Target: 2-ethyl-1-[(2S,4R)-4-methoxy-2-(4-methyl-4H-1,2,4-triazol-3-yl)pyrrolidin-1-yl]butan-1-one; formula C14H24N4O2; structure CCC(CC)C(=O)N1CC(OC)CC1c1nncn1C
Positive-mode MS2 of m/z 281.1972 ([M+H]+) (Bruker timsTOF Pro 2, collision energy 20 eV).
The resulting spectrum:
STRONG: 84.057 / 100.076 / 183.125 / 281.197.
